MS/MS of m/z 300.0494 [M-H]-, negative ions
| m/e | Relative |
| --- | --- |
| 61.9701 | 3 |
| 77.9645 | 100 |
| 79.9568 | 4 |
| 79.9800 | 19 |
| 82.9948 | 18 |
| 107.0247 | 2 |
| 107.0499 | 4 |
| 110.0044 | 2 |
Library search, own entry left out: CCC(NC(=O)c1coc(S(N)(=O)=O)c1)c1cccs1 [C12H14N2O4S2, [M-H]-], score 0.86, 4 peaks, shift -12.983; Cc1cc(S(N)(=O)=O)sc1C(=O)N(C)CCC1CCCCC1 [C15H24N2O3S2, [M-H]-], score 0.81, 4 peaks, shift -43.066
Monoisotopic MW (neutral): 301.0555
Formula: C11H15N3O3S2
What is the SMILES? Cc1noc(C)c1CNCc1ccsc1S(N)(=O)=O
Instrument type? Bruker timsTOF Pro 2
Collision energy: 60 eV
Collision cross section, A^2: 176.2
